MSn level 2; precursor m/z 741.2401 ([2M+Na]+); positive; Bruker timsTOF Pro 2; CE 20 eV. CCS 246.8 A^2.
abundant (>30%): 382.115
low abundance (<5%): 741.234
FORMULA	C19H16F3N3O
